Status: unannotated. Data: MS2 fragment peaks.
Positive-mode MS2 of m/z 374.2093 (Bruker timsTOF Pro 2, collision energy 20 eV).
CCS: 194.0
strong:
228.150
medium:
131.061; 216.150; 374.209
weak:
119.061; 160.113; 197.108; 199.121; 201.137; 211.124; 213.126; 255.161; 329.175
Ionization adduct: [M+H]+
Write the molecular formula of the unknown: C21H23N7
Proposed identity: 1-(2-methylphenyl)-N-[(1-phenyl-1H-1,2,3,4-tetrazol-5-yl)methyl]-5-propyl-1H-pyrazol-4-amine
Tentative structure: CCCc1c(NCc2nnnn2-c2ccccc2)cnn1-c1ccccc1C
